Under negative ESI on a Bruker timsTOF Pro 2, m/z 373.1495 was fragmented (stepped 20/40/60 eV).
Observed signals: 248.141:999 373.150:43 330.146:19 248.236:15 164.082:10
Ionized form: [M-H]-
Which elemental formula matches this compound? C16H21F3N4O3
Fragment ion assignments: 248.141 C13H18N3O2-
What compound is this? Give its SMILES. O=C(CNc1ccccc1N1CCC(O)CC1)NC(=O)NCC(F)(F)F
Annotated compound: 1-(2-{[2-(4-hydroxypiperidin-1-yl)phenyl]amino}acetyl)-3-(2,2,2-trifluoroethyl)urea
